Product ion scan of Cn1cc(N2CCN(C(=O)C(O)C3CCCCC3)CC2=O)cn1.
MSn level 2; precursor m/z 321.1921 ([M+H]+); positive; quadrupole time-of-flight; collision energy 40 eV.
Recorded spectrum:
95.060 / 18 C5H7N2+, 95.086 / 31 C7H11+, 110.072 / 29 C5H8N3+, 124.088 / 36 C6H10N3+, 152.082 / 21 C7H10N3O+, 153.114 / 34 C7H13N4+, 179.093 / 100 C8H11N4O+, 181.109 / 46 C8H13N4O+
